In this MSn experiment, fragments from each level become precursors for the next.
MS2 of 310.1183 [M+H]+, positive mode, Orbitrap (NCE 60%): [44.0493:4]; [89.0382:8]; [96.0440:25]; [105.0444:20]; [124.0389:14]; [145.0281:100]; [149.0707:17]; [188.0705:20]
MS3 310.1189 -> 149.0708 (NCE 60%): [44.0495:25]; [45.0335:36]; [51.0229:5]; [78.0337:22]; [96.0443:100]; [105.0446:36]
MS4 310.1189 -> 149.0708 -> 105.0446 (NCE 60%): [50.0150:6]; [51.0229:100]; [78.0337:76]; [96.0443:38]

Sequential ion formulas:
C17H16N3O3+ -(C9H7NO2)-> C8H9N2O+ -(C2H4O)-> C6H5N2+
Formula: C17H15N3O3
Smiles: O=C(NCCNC(=O)c1cc2ccccc2o1)c1ccccn1
Name: N-{2-[(1-benzofuran-2-ylcarbonyl)amino]ethyl}-2-pyridinecarboxamide
